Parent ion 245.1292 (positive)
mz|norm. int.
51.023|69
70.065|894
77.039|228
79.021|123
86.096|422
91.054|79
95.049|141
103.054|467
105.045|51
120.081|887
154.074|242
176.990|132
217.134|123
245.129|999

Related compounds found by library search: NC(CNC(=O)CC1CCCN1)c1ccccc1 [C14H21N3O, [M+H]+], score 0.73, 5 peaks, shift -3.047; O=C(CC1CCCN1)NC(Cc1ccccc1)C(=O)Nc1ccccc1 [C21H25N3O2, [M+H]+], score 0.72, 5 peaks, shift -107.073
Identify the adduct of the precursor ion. [M+H]+
Q: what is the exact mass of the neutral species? 244.1212
Formulas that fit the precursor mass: C11H17FN2O3 (-1.6 ppm), C6H18ClFN6O (+1.9 ppm), C14H16N2O2 (+3.1 ppm); 7 CHNOPSFCl formulas within 5 ppm
Write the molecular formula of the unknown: C14H16N2O2
Label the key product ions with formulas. 120.081 C8H10N+, 103.054 C8H7+, 70.065 C4H8N+
Which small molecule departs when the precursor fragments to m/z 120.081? C6H7NO2
What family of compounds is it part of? Carboxylic acids and derivatives / Amino acids, peptides, and analogues
Classify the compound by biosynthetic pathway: Amino acids and Peptides; Small peptides
Output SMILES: O=C1NC(Cc2ccccc2)C(=O)N2CCCC12
Where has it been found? Streptomyces xiamenensis, Vibrio anguillarum, Aspergillus fumigatus, Streptomyces puniceus, among others
Instrument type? Orbitrap ID-X, MSn scans merged into one pseudo-MS2
Which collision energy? NCE 20/30/40/60 merged
